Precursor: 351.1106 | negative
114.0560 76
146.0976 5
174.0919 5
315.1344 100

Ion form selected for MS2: [M+Cl]-. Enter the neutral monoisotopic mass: 316.1423. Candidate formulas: C18H21FN2S (+0.8 ppm), C8H19F3N8S (+2.1 ppm), C17H20N2O4 (-3.5 ppm); 45 CHNOPSFCl formulas within 10 ppm. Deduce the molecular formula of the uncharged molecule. C17H20N2O4. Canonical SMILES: Cc1ccc(N2CCC(C(=O)N3CCC(C(=O)O)C3)C2=O)cc1. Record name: 1-[1-(4-methylphenyl)-2-oxopyrrolidine-3-carbonyl]pyrrolidine-3-carboxylic acid. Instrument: Bruker timsTOF Pro 2. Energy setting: 20/40/60 eV combined. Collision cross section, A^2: 184.2.
